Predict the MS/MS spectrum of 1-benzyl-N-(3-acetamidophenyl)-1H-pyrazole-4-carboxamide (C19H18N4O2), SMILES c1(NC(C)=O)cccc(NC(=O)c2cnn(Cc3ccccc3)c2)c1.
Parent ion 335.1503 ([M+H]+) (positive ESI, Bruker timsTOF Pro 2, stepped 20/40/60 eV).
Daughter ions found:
+++, over 30% | 91.055
++, 5 to 30% | 241.134, 293.140, 335.150
+, up to 5% | 95.025, 159.092, 185.071, 317.140
CCS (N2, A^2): 177.8
